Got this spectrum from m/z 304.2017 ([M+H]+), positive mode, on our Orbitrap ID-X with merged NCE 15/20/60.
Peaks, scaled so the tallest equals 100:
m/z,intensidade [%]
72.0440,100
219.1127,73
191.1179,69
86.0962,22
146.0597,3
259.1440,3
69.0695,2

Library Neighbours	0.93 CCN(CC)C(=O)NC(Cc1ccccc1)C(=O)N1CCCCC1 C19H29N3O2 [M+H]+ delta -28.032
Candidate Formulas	C17H25N3O2 (-0.8 ppm), C12H26ClN7 (+2.0 ppm), C12H25F4N3O (+3.5 ppm), C10H22FN9O (+4.3 ppm), C14H26FN3O3 (-4.6 ppm); 6 CHNOPSFCl formulas within 5 ppm
Formula	C17H25N3O2
Groups	amide; urea; benzene ring; piperidine
Smiles	CN(C)C(=O)NC(Cc1ccccc1)C(=O)N1CCCCC1
